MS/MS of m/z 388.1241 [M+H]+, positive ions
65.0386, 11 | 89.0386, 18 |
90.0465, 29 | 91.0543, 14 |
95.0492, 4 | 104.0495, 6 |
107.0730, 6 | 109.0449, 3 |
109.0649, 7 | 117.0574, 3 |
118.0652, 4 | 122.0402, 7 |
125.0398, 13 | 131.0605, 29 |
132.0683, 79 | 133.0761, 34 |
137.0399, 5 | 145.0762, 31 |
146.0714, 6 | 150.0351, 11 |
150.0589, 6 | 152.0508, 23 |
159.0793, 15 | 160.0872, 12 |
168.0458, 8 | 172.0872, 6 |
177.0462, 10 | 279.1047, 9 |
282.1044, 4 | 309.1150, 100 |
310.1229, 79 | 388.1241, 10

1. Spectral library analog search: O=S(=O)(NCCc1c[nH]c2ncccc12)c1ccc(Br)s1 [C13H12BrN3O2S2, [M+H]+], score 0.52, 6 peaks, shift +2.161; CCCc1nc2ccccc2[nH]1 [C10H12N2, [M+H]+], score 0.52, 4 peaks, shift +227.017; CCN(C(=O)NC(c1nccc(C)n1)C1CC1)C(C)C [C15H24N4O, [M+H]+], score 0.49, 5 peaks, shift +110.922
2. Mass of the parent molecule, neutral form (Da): 387.1165
3. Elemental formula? C18H18FN5O2S
4. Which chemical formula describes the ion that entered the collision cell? C18H19FN5O2S+
5. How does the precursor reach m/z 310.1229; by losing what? CH4NOS
6. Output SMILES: COc1cc(F)ccc1-c1ncnc(Nc2cccc(CS(C)(=N)=O)c2)n1
7. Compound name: Atuveciclib
8. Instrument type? Orbitrap ID-X, MSn scans merged into one pseudo-MS2
9. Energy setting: stepped or merged NCE 20/30/40/60
